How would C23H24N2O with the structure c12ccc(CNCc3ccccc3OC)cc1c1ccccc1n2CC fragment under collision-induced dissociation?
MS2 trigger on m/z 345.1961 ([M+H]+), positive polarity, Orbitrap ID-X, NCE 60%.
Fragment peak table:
179.073 3 C13H9N+
180.081 28 C13H10N+
193.089 12 C14H11N+
208.112 100 C15H14N+
